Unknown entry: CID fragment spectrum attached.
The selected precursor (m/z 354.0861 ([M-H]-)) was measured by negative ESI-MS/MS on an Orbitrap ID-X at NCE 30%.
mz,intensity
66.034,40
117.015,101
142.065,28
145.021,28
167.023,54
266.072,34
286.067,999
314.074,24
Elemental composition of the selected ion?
C16H12F4N3O2-
Empirical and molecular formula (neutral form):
C16H13F4N3O2
Any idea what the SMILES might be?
O=C(c1ccccc1-n1cccc1)N1N=C(C(F)F)CC1(O)C(F)F
